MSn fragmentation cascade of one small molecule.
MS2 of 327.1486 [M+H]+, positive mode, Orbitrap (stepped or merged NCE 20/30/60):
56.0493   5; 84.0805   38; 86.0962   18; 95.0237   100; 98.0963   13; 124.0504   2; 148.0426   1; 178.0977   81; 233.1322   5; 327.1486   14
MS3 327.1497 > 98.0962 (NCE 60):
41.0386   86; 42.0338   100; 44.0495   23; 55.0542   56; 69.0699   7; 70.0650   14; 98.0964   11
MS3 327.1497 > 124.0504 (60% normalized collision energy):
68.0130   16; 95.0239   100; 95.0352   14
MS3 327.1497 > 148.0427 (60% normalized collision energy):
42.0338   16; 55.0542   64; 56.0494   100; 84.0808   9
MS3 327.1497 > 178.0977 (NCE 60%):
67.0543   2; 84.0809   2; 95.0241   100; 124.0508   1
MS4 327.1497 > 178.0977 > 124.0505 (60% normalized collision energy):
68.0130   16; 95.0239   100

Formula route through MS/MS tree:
C14H23N4O3S+ -(C9H17NO2S)-> C5H6N3O+
C14H23N4O3S+ -(C9H13N3O)-> C5H10NO2S+
C14H23N4O3S+ -(C5H11NO2S)-> C9H12N3O+ -(C4H6)-> C5H6N3O+
{"formula": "C14H22N4O3S", "smiles": "O=C(c1cn[nH]c1)N1CCC(S(=O)(=O)N2CCCCC2)CC1"}
